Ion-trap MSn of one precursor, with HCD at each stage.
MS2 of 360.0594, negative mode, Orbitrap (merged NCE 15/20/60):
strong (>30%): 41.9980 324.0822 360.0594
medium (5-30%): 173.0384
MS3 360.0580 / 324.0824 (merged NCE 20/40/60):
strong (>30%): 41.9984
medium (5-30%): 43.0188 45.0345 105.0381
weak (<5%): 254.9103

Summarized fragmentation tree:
C14H16ClFN3O3S-, minus ClH gives C14H15FN3O3S-
Adduct: [M+Cl]-. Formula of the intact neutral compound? C14H16FN3O3S. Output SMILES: CCOCCSc1nnc(CNC(=O)c2ccc(F)cc2)o1.
